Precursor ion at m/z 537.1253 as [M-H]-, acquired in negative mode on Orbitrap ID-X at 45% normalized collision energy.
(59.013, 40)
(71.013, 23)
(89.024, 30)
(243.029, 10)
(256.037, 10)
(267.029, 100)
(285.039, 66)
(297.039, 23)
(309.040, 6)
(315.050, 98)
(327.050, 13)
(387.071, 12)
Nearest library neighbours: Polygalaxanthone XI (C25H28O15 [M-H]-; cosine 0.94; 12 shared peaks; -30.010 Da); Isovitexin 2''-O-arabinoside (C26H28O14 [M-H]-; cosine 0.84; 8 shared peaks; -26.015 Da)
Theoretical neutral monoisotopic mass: 538.1323
What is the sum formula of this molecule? C24H26O14
Structural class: Organoheterocyclic compounds / Benzopyrans
State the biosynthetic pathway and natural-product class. Shikimates and Phenylpropanoids; Xanthones; Plant xanthones
Which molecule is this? Sibiricaxanthone B
Assigned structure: C1(O)C(CO)OC(c2c(O)cc3oc4ccc(O)cc4c(=O)c3c2O)C(OC2OCC(O)(CO)C2O)C1O
From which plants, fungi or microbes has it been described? Polygala sibirica, Polygala tenuifolia
